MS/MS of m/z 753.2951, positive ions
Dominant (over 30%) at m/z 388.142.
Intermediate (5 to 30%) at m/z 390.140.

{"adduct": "[2M+Na]+", "formula": "C16H23N5O3S", "instrument": "Bruker timsTOF Pro 2", "collision_energy": "40 eV", "ccs": "273.2"}
